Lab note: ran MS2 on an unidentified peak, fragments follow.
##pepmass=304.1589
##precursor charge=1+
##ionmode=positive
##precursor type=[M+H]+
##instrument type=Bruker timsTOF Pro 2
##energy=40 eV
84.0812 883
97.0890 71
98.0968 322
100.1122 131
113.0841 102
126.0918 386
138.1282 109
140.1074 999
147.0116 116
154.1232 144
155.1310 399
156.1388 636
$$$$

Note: [M+H]+ assumed; M = 304.1589 - 1.0073 = 303.1516 Da.
Accurate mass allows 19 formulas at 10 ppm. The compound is C14H25NO4S (+3.9 ppm, 3 rings plus double bonds).
Explaining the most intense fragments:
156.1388 C9H18NO+, loss of C5H8O3S
155.1310 C9H17NO+, loss of C5H9O3S
140.1074 C8H14NO+, loss of C6H12O3S
126.0918 C7H12NO+, loss of C7H14O3S
84.0812 C5H10N+, loss of C9H16O4S
Fragment-to-structure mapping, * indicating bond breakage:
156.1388 *C(C)C(=O)N1CCCCCC1
155.1310 *C(C)C(=O)N1CCCCCC1
140.1074 *C(*)C(=O)N1CCCCCC1
126.0918 *C(=O)N1CCCCCC1
Output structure CC1OCCC1S(=O)(=O)C(C)C(=O)N1CCCCCC1, formula C14H25NO4S.
